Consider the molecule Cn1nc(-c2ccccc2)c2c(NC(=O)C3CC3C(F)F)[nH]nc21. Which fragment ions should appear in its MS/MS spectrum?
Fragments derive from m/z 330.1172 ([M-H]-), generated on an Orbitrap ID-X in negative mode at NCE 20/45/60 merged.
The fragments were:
330.1173 999 C16H14F2N5O-
197.0828 704 C11H9N4-
182.0591 454 C10H6N4-
41.9981 231 CNO-
168.0561 107 C10H6N3-
79.0297 92
64.0061 70
65.0140 54
183.0669 54 C10H7N4-
195.0668 35 C11H7N4-
